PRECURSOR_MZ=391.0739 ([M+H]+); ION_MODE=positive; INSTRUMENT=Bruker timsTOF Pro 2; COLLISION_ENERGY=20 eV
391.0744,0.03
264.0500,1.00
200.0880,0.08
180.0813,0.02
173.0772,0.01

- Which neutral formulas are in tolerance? C14H8F6N6O (+0.6 ppm), C16H14F4N2O3S (+1.3 ppm), C19H13F3N2O2S (+4.2 ppm); 215 CHNOPSFCl formulas within 10 ppm
- Formula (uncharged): C16H14F4N2O3S
- Formula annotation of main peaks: 200.0880 C10H12F2NO+
- Propose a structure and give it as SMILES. CN(Cc1cccc(NS(=O)(=O)c2ccccc2F)c1)C(=O)C(F)(F)F
- Substance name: 2,2,2-trifluoro-N-{[3-(2-fluorobenzenesulfonamido)phenyl]methyl}-N-methylacetamide
